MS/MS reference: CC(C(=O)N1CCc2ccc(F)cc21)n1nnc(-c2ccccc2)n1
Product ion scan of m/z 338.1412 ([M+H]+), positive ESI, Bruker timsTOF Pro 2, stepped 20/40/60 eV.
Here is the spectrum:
strong (>30%): 192.0828 [C11H11FNO+] 164.0881 [C10H11FN+]
medium (5-30%): 338.1418 [C18H17FN5O+] 149.0642 [C9H8FN+] 148.0568 [C9H7FN+] 136.0564 [C8H7FN+] 135.0492 [C8H6FN+]
weak (<5%): 164.0515 [C9H7FNO+] 162.0721 [C10H9FN+] 147.0632 146.0429 [C9H5FN+] 144.0815 124.0566 [C7H7FN+] 109.0455 [C7H6F+] 103.0550
CCS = 183.3
